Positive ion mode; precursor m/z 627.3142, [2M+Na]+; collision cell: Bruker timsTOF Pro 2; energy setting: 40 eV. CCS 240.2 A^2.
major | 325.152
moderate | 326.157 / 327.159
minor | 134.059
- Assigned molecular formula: C17H22N2O3
- Parent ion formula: C34H44N4NaO6+
- Give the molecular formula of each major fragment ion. 325.152 C17H22N2NaO3+
- Structure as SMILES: CCOc1cccc(C(C)NC(=O)N(C)Cc2ccco2)c1
